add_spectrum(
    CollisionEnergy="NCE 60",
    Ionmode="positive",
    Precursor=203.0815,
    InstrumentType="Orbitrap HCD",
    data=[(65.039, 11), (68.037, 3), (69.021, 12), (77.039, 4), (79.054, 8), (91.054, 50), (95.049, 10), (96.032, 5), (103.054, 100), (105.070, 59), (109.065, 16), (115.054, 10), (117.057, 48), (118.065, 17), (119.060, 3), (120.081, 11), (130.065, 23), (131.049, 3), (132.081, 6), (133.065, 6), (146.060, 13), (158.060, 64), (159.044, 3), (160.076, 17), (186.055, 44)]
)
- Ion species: [M+H]+
- What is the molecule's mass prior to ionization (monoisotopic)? 202.0742
- What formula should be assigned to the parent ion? C11H11N2O2+
- Exercise: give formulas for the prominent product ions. 186.055 C11H8NO2+; 109.065 C7H9O+; 91.054 C7H7+
- Looking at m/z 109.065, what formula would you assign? C7H9O+
- Determine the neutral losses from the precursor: H3N (ammonia) to 186.055
- Any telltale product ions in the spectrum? 77.039 = phenyl
- Give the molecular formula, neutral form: C11H10N2O2
- Note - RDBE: 8
- Chemical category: Organic oxygen compounds > Organooxygen compounds > Ethers
- Which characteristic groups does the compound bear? benzene ring, pyrimidine
- Candidate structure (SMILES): Cc1cccc(Oc2cnc(=O)[nH]c2)c1
- Which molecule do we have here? Tolimidone
